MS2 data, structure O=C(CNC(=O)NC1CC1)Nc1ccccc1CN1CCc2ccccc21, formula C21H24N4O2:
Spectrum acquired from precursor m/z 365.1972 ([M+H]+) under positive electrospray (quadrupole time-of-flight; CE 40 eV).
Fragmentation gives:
strong (>30%): 106.0660 189.0664 132.0450
medium (5-30%): 163.0874 161.0715 118.0661 135.0924
Collision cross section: 187.1
